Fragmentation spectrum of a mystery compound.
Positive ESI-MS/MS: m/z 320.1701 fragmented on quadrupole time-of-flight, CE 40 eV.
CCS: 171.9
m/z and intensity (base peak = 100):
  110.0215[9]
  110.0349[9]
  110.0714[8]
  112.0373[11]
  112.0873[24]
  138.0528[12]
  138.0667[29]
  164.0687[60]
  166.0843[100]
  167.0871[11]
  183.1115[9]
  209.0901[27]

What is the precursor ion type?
[M+H]+
Which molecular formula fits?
C13H20F3N5O
Structure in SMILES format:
CCn1cc(NC(=O)NCC2CCN(CC(F)(F)F)C2)cn1
